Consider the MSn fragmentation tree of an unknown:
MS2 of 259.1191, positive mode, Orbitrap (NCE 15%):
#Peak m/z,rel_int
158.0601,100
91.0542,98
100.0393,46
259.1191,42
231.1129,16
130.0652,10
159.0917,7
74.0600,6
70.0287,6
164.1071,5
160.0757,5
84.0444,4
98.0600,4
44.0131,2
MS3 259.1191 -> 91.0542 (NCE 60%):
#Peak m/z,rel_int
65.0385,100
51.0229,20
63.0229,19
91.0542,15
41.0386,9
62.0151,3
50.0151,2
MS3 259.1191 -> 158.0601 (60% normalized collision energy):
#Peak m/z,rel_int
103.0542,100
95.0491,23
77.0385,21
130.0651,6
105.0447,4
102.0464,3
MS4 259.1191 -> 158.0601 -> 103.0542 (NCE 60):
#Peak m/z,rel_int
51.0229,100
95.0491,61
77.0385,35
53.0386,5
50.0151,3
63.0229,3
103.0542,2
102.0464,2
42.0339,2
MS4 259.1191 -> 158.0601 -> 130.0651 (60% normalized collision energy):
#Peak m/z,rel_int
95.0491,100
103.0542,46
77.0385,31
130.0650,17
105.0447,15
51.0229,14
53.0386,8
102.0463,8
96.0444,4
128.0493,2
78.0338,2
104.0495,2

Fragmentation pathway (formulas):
C13H15N4O2+ -(C6H8N4O2)-> C7H7+
{"adduct": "[M+H]+", "formula": "C13H14N4O2", "smiles": "O=C(c1cn(Cc2ccccc2)nn1)N1CC(O)C1"}
